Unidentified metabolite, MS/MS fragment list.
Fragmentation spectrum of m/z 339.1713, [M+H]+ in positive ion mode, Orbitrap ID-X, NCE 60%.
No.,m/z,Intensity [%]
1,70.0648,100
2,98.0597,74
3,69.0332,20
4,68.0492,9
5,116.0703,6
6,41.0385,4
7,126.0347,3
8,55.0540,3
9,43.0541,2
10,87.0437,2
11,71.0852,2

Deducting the [M+H]+ adduct from the precursor gives 339.1713 - 1.0073 = 338.1640 Da.
Note: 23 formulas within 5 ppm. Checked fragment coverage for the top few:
C17H23FN2O4 -0.5 ppm, 100%
C10H20F2N8O3 +4.1 ppm, 100%
C12H26N4O5S +4.8 ppm, 100%
Both C17H23FN2O4 and C10H20F2N8O3 annotate the same product ions, yet the formula is C17H23FN2O4 (-0.5 ppm, RDBE 7).
Top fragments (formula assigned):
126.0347 C6H5FNO+, loss of C11H19NO3
116.0703 C5H10NO2+, loss of C12H14FNO2
98.0597 C5H8NO+, loss of C12H16FNO3
70.0648 C4H8N+, loss of C13H16FNO4; pyrrolinium (proline/pyrrolidine immonium)
69.0332 C4H5O+, loss of C13H19FN2O3
68.0492 C4H6N+, loss of C13H18FNO4
41.0385 C3H5+, loss of C14H19FN2O4
Cleaved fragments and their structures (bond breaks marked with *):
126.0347 *Nc1ccc(O*)c(F)c1
116.0703 *N1CCC(C(=O)O)C1
70.0648 *C1CCN(*)C1
68.0492 *C1CCN(*)C1
The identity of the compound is CC(C)CCOc1ccc(NC(=O)N2CCC(C(=O)O)C2)cc1F, formula C17H23FN2O4.
